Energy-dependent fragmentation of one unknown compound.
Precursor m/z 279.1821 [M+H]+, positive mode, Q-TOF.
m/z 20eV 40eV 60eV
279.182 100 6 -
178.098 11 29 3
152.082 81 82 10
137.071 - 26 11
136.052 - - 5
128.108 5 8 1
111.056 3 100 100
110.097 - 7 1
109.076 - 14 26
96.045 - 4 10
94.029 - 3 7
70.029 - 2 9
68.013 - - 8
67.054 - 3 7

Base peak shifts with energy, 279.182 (C14H23N4O2+) first, then 111.056 (C5H7N2O+) at the top of the ramp.
- Product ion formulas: 178.098 C9H12N3O+, 152.082 C7H10N3O+, 137.071 C7H9N2O+, 111.056 C5H7N2O+, 109.076 C6H9N2+
- Formula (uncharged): C14H22N4O2
- 2D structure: COc1cc(N2CCN(C3CCCC3O)CC2)ncn1
- Name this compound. 2-[4-(6-methoxypyrimidin-4-yl)piperazin-1-yl]cyclopentan-1-ol
